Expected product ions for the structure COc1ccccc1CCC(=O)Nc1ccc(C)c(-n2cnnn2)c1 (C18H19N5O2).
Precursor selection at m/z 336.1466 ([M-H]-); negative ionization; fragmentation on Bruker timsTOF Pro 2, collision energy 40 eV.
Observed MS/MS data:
**intense, above 30% of base peak** 145.0647,146.0727,158.0359,172.0516
**moderate, 5-30%** 119.0505,131.0493,144.0570
**faint, below 5%** 119.0609,160.0877,186.0679
CCS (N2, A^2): 186.9
